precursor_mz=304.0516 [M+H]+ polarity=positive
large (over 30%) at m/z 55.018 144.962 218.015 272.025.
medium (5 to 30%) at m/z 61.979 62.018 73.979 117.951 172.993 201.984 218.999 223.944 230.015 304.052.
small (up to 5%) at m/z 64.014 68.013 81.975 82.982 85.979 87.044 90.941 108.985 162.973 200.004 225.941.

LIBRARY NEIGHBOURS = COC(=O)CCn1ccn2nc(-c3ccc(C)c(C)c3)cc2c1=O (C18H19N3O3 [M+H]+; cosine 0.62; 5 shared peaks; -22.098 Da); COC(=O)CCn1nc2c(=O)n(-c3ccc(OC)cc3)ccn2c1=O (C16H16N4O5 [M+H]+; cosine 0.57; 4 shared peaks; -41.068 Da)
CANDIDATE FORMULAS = C11H14ClN3O3S (-0.4 ppm), C8H15ClFN3O4S (-4.2 ppm), C6H9ClF3N7O2 (-5.0 ppm); 31 CHNOPSFCl formulas within 5 ppm
FORMULA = C11H14ClN3O3S
FRAGMENTS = 272.025 C10H11ClN3O2S+, 230.015 C8H9ClN3OS+, 223.944 C8HClN2O2S+, 218.015 C7H9ClN3OS+, 172.993 C6H6ClN2S+, 144.962 C4H2ClN2S+, 62.018 C2H6S+, 55.018 C3H3O+
NEUTRAL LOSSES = CH4O (methanol) to 272.025
GROUPS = ester, amide, methoxy, thioether, pyrimidine, aryl chloride
SMILES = CCSc1ncc(Cl)c(C(=O)NCCC(=O)OC)n1
INSTRUMENT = Orbitrap ID-X, MSn scans merged into one pseudo-MS2
COLLISION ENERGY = merged NCE 15/20/40/60
